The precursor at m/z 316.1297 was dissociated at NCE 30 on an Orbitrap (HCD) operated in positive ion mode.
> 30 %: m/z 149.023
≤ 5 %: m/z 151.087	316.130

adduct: [M+H]+
candidate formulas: C9H17N9O2S (-0.5 ppm), C16H17N3O4 (+1.6 ppm), C13H21ClF3NO2 (+3.6 ppm); 21 CHNOPSFCl formulas within 5 ppm
formula: C16H17N3O4
fragments: 149.023 C8H5O3+
smiles: N1(C(=O)c2ccc3c(c2)OCO3)CCC(c2cc(N)on2)CC1
name: 3-[1-(2H-1,3-BENZODIOXOLE-5-CARBONYL)PIPERIDIN-4-YL]-1,2-OXAZOL-5-AMINE
